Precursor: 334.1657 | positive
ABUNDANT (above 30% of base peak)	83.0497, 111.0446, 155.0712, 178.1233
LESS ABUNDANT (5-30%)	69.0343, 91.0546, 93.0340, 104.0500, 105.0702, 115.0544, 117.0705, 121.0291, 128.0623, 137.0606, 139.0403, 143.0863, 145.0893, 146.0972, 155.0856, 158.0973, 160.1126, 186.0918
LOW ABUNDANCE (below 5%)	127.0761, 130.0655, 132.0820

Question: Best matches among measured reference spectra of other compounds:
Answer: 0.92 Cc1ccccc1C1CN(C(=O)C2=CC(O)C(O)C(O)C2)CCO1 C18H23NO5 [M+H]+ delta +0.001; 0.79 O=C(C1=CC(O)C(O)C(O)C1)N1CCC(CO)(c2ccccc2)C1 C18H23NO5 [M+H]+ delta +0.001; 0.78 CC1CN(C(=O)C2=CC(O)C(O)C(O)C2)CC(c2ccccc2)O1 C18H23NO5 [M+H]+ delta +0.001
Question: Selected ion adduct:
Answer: [M+H]+
Question: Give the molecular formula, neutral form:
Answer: C18H23NO5
Question: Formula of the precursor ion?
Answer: C18H24NO5+
Question: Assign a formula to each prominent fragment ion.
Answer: 178.1233 C11H16NO+; 155.0712 C8H11O3+; 139.0403 C7H7O3+; 111.0446 C6H7O2+; 83.0497 C5H7O+
Question: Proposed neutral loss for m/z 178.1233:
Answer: C7H8O4
Question: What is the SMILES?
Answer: CC1(c2ccccc2)CN(C(=O)C2=CC(O)C(O)C(O)C2)CCO1
Question: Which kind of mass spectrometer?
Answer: Bruker timsTOF Pro 2
Question: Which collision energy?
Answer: 40 eV
Question: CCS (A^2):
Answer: 177.6
